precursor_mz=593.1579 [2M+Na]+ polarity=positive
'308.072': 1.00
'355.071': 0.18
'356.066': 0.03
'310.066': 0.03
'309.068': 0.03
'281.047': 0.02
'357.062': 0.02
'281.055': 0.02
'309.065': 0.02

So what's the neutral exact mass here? 285.0835. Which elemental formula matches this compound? C13H16FNO3S. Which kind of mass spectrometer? Bruker timsTOF Pro 2. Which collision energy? 20 eV. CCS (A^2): 232.8.
